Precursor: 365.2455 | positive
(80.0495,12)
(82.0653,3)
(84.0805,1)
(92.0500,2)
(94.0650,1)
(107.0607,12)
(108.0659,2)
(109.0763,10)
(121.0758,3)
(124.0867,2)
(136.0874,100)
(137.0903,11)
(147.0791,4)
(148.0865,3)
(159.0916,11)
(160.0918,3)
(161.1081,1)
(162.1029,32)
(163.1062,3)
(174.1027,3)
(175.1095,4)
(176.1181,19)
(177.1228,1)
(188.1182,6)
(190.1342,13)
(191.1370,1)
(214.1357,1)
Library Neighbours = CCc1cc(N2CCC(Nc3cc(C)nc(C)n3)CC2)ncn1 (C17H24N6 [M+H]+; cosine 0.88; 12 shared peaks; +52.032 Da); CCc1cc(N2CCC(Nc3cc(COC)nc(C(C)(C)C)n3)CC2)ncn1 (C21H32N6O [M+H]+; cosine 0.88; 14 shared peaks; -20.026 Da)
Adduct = [M+H]+
Formula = C21H28N6
Fragments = 190.1342 C11H16N3+; 176.1181 C10H14N3+; 162.1029 C9H12N3+; 159.0916 C10H11N2+; 136.0874 C7H10N3+; 109.0763 C6H9N2+; 107.0607 C6H7N2+; 80.0495 C5H6N+
Groups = piperidine, pyrimidine
Smiles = CCc1cc(N2CCC(Nc3nc(C4CC4)nc4c3CCC4)CC2)ncn1
Instrument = Bruker timsTOF Pro 2
Collision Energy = 60 eV
Ccs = 197.3
